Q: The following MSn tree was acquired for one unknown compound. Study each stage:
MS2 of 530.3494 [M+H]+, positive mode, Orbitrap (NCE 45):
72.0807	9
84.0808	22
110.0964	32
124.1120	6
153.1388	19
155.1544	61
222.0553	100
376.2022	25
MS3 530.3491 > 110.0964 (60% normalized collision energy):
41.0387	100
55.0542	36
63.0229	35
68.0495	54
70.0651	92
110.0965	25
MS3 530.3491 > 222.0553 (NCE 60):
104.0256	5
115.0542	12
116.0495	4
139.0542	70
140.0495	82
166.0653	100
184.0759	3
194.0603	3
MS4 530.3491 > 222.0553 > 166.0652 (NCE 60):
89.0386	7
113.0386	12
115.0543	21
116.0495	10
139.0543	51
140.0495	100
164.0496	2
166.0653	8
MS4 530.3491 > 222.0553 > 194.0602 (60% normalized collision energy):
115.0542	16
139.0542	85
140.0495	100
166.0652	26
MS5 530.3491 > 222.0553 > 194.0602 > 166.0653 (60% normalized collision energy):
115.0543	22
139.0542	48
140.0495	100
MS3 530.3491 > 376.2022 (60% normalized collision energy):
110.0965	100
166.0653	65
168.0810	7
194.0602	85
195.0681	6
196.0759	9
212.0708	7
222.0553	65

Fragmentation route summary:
C32H44N5O2+ -(C25H32N4O2)-> C7H12N+
C32H44N5O2+ -(C18H36N4)-> C14H8NO2+ -(C2O2)-> C12H8N+
C32H44N5O2+ -(C18H36N4)-> C14H8NO2+ -(CO)-> C13H8NO+ -(CO)-> C12H8N+
C32H44N5O2+ -(C9H18N2)-> C23H26N3O2+
1. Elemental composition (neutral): C32H43N5O2
2. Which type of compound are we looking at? Benzene and substituted derivatives / Benzoyl derivatives
3. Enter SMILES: N1(C(=O)c2ccc(C(=O)N3CCC(N4CCCC4)CC3)cc2Nc2ccccc2)CCC(N2CCCC2)CC1
